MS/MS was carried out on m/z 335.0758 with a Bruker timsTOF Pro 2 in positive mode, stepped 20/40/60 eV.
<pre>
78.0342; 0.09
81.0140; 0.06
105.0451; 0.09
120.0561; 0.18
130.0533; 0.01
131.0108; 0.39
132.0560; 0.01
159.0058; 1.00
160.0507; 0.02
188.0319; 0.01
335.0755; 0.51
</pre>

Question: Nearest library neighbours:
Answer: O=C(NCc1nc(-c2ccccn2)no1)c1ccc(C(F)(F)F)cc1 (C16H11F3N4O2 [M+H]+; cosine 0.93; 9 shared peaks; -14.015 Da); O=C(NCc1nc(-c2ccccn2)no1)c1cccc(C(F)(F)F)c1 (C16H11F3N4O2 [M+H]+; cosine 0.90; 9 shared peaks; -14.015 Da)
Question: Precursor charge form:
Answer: [M+H]+
Question: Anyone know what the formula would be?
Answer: C15H9F3N4O2
Question: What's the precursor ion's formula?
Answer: C15H10F3N4O2+
Question: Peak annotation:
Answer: 159.0058 C7H2F3O+, 131.0108 C6H2F3+, 120.0561 C6H6N3+, 78.0342 C5H4N+
Question: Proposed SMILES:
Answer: O=C(NCc1nc(-c2ccccn2)no1)c1cc(F)c(F)c(F)c1
